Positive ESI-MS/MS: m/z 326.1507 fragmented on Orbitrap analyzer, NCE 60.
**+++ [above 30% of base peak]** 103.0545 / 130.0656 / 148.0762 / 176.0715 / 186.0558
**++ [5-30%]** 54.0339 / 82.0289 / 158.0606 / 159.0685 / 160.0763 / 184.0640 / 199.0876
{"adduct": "[M+H]+", "neutral_mass": "325.1426", "precursor_ion": "C18H20N3O3+", "fragments": "199.0876 C12H11N2O+; 186.0558 C11H8NO2+; 184.0640 C11H8N2O+; 160.0763 C10H10NO+; 159.0685 C10H9NO+; 158.0606 C10H8NO+; 130.0656 C9H8N+; 54.0339 C3H4N+", "formula": "C18H19N3O3", "rdbe": "11", "groups": "amide; benzene ring; pyridine", "smiles": "o1cc(CN(C)C(=O)c2ccc3c(C)cc(=O)[nH]c3c2)c(CC)n1"}
